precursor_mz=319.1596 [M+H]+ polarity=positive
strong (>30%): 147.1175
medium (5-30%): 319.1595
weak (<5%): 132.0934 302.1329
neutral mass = 318.1514
candidate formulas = C12H25ClF2N2O3 (+0.5 ppm), C16H22N4OS (+2.8 ppm), C20H24ClF (-8.6 ppm); 33 CHNOPSFCl formulas within 10 ppm
formula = C16H22N4OS
fragments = 302.1329 C16H20N3OS+; 147.1175 C11H15+
neutral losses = H3N (ammonia) to 302.1329
smiles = Cc1nnc(SCc2ccc(C(C)(C)C)cc2)n1CC(N)=O
name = 2-(3-{[(4-tert-butylphenyl)methyl]sulfanyl}-5-methyl-4H-1,2,4-triazol-4-yl)acetamide
instrument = Bruker timsTOF Pro 2
collision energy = 20 eV
ccs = 176.3
